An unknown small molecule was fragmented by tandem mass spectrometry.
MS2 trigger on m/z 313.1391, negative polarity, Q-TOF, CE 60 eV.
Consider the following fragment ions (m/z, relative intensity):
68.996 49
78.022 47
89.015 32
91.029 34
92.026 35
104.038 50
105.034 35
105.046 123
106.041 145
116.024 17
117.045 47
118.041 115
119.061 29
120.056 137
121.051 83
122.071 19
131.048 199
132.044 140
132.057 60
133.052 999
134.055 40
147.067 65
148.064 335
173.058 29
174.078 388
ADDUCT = [M-H]-
NEUTRAL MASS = 314.1467
PRECURSOR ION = C13H16F3N6-
FRAGMENTS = 174.078 C8H8N5-, 148.064 C6H6N5-, 133.052 C6H5N4-
FORMULA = C13H17F3N6
RDBE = 7
GROUPS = tertiary amine, aniline nitrogen, piperidine, trifluoromethyl
SMILES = Cc1nnc2ccc(NC3CCC(C(F)(F)F)N(C)C3)nn12
